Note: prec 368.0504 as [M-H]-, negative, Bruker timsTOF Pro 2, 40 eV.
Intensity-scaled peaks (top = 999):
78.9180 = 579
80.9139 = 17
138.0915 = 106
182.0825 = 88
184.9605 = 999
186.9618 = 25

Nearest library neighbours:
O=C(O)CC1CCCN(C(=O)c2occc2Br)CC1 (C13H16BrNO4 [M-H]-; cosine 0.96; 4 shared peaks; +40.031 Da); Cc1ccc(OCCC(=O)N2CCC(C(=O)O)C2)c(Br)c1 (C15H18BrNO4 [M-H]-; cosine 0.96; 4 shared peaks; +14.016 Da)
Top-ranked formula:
C16H20BrNO4
Q: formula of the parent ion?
C16H19BrNO4-
Inferred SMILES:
Cc1ccc(OCCC(=O)N2CCC(C(=O)O)CC2)c(Br)c1
